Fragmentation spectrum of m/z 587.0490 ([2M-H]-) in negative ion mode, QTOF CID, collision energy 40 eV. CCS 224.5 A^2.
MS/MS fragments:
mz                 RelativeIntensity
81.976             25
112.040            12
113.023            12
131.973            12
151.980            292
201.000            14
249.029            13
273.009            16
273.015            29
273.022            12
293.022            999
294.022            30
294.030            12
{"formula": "C10H9F3N2O3S", "smiles": "O=C(O)C1CC1C(=O)NCc1nc(C(F)(F)F)cs1"}
